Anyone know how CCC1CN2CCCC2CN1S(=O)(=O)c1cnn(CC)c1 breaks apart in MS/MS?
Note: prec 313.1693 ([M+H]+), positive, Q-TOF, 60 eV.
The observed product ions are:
159.0227 3
125.1084 7 C7H13N2+
124.1131 5 C8H14N+
96.0819 5 C6H10N+
84.0816 100 C5H10N+
82.0659 10 C5H8N+
81.0578 2 C5H7N+
Ion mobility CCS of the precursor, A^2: 172.1
